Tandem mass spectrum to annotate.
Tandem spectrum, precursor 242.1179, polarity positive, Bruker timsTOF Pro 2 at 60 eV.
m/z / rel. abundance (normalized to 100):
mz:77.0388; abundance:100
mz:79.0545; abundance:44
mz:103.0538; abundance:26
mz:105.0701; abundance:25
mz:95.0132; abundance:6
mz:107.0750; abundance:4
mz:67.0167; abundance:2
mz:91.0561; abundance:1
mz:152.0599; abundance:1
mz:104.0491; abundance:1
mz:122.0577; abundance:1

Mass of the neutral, [M+H-H2O]+ basis: 242.1179 + 17.0033 = 259.1212 Da
Within 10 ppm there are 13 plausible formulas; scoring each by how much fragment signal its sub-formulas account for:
C15H17NO3 +1.3 ppm, 99%
C12H18FNO4 -3.1 ppm, 99%
C10H18ClN5O +4.6 ppm, 99%
Result: C15H17NO3 (+1.3 ppm, RDBE 8). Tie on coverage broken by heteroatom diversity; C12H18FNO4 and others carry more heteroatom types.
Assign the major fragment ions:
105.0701 C8H9+, loss of C7H7NO2
103.0538 C8H7+, loss of C7H9NO2
95.0132 C5H3O2+, loss of C10H13N
79.0545 C6H7+, loss of C9H9NO2
77.0388 C6H5+, loss of C9H11NO2; phenyl
Conclusion: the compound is O=C(c1ccoc1)N(CCO)CCc1ccccc1, formula C15H17NO3.
